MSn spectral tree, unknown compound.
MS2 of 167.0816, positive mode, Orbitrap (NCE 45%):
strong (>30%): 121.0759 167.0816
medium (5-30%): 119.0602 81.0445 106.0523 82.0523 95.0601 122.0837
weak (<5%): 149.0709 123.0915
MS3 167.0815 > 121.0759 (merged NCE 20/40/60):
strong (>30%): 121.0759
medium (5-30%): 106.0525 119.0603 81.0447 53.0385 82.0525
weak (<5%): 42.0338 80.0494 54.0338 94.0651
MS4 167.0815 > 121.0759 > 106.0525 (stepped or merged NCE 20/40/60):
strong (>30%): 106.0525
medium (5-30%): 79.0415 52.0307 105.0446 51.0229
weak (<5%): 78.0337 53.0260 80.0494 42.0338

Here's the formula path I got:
C8H11N2O2+ -(CH2O2)-> C7H9N2+ -(CH3)-> C6H6N2+
- What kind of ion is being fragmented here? [M+H]+
- Elemental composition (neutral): C8H10N2O2
- SMILES: O=C(O)C1CCn2ccnc2C1
